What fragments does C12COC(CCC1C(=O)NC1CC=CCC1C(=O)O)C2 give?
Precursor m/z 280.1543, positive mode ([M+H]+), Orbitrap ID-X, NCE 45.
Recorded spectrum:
93.0695 100
95.0851 91
79.0539 57
81.0695 52
124.0753 46
67.0539 46
107.0487 40
142.0859 20
82.0648 20
139.0750 14
91.0538 12
111.0801 11
95.0488 9
120.0804 7
55.0540 7
138.0910 7
